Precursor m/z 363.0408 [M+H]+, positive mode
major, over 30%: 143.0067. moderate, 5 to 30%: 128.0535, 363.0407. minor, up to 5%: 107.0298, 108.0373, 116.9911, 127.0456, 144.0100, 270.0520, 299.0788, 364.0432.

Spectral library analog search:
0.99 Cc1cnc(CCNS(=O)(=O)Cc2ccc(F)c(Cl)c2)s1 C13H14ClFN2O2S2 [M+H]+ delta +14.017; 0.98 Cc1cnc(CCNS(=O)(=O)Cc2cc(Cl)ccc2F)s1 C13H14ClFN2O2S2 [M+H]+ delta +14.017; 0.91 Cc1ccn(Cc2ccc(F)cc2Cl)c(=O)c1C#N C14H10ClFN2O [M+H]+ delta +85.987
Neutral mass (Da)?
362.0326
Top-ranked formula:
C14H16ClFN2O2S2
Annotate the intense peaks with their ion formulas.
107.0298 C7H4F+
Structure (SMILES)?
CCc1cnc(CCNS(=O)(=O)Cc2cc(Cl)ccc2F)s1
Molecule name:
1-(5-chloro-2-fluorophenyl)-N-[2-(5-ethyl-1,3-thiazol-2-yl)ethyl]methanesulfonamide
Which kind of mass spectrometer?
Bruker timsTOF Pro 2
Collision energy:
20/40/60 eV combined
Collision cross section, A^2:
179.0
